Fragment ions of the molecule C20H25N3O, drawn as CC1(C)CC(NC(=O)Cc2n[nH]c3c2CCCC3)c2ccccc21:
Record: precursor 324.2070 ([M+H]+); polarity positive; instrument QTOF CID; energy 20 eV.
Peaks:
Large: 180.1139; 145.1019
Medium: 135.0928; 324.2083; 163.0875
